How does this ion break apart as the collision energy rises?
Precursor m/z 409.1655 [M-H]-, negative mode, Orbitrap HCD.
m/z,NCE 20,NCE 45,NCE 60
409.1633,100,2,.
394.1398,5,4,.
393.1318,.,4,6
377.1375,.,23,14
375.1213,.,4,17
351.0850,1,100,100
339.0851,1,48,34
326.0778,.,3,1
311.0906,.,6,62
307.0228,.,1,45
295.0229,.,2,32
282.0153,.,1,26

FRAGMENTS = 377.1375 C23H21O5-, 375.1213 C23H19O5-, 339.0851 C19H15O6-, 311.0906 C18H15O5-
FORMULA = C24H26O6
NP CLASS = Shikimates and Phenylpropanoids > Xanthones > Plant xanthones
SMILES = COc1c(O)cc2c(=O)c3c(O)cc(O)c(CC=C(C)C)c3oc2c1CC=C(C)C
NAME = Cratoxyarborenone E
